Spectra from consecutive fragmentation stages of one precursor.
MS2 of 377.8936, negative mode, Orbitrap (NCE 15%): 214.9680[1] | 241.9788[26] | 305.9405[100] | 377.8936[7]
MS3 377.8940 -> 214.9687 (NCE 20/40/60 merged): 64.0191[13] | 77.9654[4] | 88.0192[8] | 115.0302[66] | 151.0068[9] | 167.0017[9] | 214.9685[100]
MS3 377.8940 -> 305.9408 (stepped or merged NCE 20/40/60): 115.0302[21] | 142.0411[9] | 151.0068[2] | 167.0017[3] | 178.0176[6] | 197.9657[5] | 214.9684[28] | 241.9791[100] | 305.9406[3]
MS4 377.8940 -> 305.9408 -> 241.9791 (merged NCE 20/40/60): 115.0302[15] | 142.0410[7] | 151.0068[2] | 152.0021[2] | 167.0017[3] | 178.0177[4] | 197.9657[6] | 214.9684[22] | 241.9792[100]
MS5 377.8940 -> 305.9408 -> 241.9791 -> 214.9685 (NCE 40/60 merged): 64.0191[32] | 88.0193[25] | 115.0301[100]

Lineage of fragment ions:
C8H7Cl3N3O4S2- -(CH3Cl2NO2S)-> C7H4ClN2O2S-
C8H7Cl3N3O4S2- -(Cl2H2)-> C8H5ClN3O4S2- -(O2S)-> C8H5ClN3O2S- -(CHN)-> C7H4ClN2O2S-
Selected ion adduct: [M-H]-
Elemental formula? C8H8Cl3N3O4S2
Output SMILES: NS(=O)(=O)c1cc2c(cc1Cl)NC(C(Cl)Cl)NS2(=O)=O
